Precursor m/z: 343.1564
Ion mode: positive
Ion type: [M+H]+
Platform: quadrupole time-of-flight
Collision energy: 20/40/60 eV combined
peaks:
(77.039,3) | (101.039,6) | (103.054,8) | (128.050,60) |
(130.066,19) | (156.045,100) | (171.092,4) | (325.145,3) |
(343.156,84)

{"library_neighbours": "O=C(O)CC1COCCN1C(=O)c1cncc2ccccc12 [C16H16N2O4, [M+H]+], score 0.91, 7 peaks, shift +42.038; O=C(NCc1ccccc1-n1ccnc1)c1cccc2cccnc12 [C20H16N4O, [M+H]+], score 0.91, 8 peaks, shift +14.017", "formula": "C21H18N4O", "rdbe": "15", "smiles": "Cc1nccn1-c1ccccc1CNC(=O)c1cccc2cccnc12"}
